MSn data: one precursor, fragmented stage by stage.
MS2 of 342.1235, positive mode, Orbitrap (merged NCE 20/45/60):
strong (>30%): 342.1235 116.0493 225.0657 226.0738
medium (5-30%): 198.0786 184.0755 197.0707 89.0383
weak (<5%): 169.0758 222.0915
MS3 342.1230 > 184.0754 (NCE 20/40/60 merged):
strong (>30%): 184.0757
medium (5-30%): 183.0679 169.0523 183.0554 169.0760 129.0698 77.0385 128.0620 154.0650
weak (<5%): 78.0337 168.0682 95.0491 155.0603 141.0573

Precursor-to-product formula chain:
C21H16N3O2+ -(C9H6N2O)-> C12H10NO+
State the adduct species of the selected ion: [M+H]+. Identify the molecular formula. C21H15N3O2. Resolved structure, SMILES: Cc1ccc2c(c1)N(Cc1ccc(C#N)cc1)C(=O)c1cccnc1O2.
